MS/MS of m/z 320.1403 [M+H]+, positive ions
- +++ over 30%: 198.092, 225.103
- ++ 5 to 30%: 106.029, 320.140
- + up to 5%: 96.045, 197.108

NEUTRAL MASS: 319.1321
FORMULA: C19H17N3O2
FRAGMENTS: 225.103 C14H13N2O+, 198.092 C13H12NO+, 106.029 C6H4NO+
RDBE: 13
SMILES: O=C(NC(Cn1ccccc1=O)c1ccccc1)c1ccncc1
INSTRUMENT: Bruker timsTOF Pro 2
COLLISION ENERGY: 20 eV
CCS: 180.6
